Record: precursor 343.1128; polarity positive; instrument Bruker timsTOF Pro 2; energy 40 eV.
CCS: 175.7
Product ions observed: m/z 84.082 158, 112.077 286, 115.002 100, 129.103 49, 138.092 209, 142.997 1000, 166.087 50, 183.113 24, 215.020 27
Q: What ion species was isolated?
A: [M+H]+
Q: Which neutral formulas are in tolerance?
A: C15H19FN2O4S (+1.7 ppm), C12H20F2N2O5S (-1.7 ppm), C15H22N2O3S2 (-4.9 ppm), C15H19F5OS (-6.3 ppm); 86 CHNOPSFCl formulas within 10 ppm
Q: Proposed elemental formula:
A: C15H19FN2O4S
Q: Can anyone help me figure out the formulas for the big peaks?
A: 166.087 C9H12NO2+, 142.997 C6H4FOS+, 129.103 C6H13N2O+, 112.077 C6H10NO+, 84.082 C5H10N+
Q: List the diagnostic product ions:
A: 84.082 = tetrahydropyridinium (piperidine type)
Q: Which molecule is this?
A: 1-[3-(4-fluorobenzenesulfonyl)propanoyl]piperidine-4-carboxamide
Q: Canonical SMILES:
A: NC(=O)C1CCN(C(=O)CCS(=O)(=O)c2ccc(F)cc2)CC1
